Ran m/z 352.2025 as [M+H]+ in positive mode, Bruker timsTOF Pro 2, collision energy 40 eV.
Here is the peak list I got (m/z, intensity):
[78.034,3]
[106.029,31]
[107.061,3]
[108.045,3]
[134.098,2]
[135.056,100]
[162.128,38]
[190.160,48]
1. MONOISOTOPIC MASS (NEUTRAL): 351.1947
2. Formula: C21H25N3O2
3. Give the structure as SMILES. c1ncccc1C(=O)NCC(=O)N1CCCc2cc(C(C)(C)C)ccc21
